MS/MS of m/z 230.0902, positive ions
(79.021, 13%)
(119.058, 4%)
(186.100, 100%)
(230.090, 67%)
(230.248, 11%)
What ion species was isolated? [M+Na]+
State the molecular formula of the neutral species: C10H13N3O2
Propose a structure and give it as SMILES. CN(C)c1cc(C(=O)O)nnc1C1CC1
Instrument: Orbitrap ID-X
Which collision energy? 20% (normalized)
